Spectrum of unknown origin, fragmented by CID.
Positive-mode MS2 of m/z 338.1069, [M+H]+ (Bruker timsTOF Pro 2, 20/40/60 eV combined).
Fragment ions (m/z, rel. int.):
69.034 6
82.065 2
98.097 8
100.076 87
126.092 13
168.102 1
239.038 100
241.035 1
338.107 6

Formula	C16H17ClFN3O2
Groups	lactam, benzene ring, aryl fluoride, aryl chloride
Smiles	c1(-c2noc(CC(C)N3CCCCC3=O)n2)ccc(F)cc1Cl
